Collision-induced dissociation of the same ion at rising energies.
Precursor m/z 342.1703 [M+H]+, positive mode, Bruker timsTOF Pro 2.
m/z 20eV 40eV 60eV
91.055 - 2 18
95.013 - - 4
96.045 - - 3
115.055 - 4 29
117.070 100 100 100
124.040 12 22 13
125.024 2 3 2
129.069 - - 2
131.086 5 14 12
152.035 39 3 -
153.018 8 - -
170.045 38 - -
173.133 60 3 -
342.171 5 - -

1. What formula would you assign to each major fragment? 173.133 C13H17+, 170.045 C7H8NO4+, 152.035 C7H6NO3+, 131.086 C10H11+, 124.040 C6H6NO2+, 117.070 C9H9+, 115.055 C9H7+, 91.055 C7H7+
2. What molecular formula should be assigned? C20H23NO4
3. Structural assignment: CC(C)C1CCc2ccccc2C1NC(=O)c1ccoc1CC(=O)O
